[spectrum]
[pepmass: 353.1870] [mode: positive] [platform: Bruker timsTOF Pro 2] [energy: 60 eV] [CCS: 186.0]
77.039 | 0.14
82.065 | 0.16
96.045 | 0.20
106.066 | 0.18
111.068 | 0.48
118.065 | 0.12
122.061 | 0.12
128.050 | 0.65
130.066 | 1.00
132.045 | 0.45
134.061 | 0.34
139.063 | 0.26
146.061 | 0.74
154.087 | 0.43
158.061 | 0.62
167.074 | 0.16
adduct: [M+H]+
candidate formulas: C21H24N2O3 (+2.9 ppm), C13H25F5N2O3 (+3.4 ppm), C26H24O (-8.5 ppm), C15H29FN2O4S (-9.9 ppm); 48 CHNOPSFCl formulas within 10 ppm
formula: C21H24N2O3
rdbe: 11
smiles: COc1cc(NC2CCC3(CC2)C(=O)Nc2ccccc23)cc(OC)c1
